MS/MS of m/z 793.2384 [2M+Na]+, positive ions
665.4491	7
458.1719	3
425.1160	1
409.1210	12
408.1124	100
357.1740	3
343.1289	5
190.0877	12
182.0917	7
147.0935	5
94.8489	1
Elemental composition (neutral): C20H17F2N3O3. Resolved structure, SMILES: CC(NC(=O)c1cc2c(OC(F)F)cccc2[nH]1)c1ccc2c(c1)CC(=O)N2. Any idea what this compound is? 4-(difluoromethoxy)-N-[1-(2-oxo-2,3-dihydro-1H-indol-5-yl)ethyl]-1H-indole-2-carboxamide. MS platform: Bruker timsTOF Pro 2. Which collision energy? 20/40/60 eV combined. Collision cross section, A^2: 272.4.
